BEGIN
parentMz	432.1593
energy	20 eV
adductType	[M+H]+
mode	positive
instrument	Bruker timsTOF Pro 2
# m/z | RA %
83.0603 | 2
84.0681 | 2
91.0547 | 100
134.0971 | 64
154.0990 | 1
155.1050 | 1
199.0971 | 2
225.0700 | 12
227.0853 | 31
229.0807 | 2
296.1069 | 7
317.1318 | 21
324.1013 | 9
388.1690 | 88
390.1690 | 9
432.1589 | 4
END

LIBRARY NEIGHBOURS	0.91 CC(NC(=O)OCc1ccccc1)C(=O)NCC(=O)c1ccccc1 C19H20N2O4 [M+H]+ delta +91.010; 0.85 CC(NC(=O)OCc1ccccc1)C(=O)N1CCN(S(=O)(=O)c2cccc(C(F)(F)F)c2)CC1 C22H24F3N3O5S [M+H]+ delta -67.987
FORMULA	C21H25N3O5S
NEUTRAL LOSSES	CO2 (carbon dioxide) to 388.1690
NAME	benzyl N-{1-[4-(benzenesulfonyl)piperazin-1-yl]-1-oxopropan-2-yl}carbamate
SMILES	CC(NC(=O)OCc1ccccc1)C(=O)N1CCN(S(=O)(=O)c2ccccc2)CC1
